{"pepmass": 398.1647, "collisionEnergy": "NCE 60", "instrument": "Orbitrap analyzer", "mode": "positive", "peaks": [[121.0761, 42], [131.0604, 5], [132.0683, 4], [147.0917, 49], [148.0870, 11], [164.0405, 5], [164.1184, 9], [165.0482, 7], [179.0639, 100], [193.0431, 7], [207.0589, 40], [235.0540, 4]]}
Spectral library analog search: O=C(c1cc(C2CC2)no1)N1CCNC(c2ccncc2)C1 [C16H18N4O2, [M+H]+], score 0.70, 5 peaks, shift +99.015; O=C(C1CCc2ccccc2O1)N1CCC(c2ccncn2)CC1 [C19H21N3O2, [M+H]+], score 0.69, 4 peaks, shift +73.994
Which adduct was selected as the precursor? [M+H]+
Molecular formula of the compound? C20H23N5O2S
Main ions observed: 207.0589 C10H11N2OS+; 179.0639 C9H11N2S+; 148.0870 C8H10N3+; 147.0917 C9H11N2+; 121.0761 C7H9N2+
Give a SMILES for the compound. c12cccnc1SCC(=O)N2CCCC(=O)N1CCN(c2ccccn2)CC1
What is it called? 1-{4-OXO-4-[4-(PYRIDIN-2-YL)PIPERAZIN-1-YL]BUTYL}-1H,2H,3H-PYRIDO[2,3-B][1,4]THIAZIN-2-ONE
